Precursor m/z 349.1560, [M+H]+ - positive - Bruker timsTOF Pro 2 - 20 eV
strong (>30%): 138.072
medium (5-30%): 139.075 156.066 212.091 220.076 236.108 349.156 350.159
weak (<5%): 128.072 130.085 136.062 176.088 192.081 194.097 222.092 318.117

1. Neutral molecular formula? C18H21FN2O4
2. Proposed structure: CN1C(=O)CC(C(=O)N2CCC(C(=O)O)CC2)C1c1ccc(F)cc1
